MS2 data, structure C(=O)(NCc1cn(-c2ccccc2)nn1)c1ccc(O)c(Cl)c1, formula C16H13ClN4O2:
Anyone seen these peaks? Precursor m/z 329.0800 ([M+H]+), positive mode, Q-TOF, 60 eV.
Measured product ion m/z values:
Tall (> 30 %) at m/z 99.000 [C5H4Cl+]	154.992 [C7H4ClO2+]	126.995 [C6H4ClO+]	130.066	103.055	77.039 [C6H5+].
Medium (5–30 %) at m/z 72.985	91.018 [C6H3O+]	128.050.
Short (≤ 5 %) at m/z 102.047.
